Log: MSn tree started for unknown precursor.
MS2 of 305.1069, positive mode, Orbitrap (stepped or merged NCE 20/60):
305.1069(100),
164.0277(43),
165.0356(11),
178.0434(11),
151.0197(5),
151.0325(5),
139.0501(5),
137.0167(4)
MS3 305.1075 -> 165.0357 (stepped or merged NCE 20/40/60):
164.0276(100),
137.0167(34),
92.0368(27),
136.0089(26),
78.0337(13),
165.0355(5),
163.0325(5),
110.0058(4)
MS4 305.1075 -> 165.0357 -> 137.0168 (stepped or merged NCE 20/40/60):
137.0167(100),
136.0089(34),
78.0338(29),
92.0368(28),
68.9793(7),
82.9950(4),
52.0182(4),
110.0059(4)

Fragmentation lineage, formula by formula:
C14H17N4O2S+ -(C7H10NO2)-> C7H7N3S+ -(CH2N)-> C6H5N2S+
Ion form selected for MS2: [M+H]+. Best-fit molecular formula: C14H16N4O2S. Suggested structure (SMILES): c1cncc2nc(N3CCOC(C(=O)NC4CC4)C3)sc12.
